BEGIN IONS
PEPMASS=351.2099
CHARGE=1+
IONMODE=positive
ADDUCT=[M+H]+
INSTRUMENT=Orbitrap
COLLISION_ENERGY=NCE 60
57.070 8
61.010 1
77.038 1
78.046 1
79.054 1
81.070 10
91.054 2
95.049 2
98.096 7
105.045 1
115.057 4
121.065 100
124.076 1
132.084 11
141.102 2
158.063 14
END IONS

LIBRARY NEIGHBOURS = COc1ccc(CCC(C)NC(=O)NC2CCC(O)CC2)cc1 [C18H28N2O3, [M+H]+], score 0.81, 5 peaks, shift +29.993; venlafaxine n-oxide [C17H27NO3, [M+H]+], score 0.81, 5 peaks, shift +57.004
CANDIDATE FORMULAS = C19H30N2O2S (-0.5 ppm), C19H27F5 (-1.9 ppm), C16H28F2N2O4 (+2.6 ppm), C20H31O3P (+4.4 ppm); 15 CHNOPSFCl formulas within 5 ppm
FORMULA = C19H30N2O2S
SMILES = COc1ccc(CNC(=O)N2CCCCC2CSC(C)(C)C)cc1
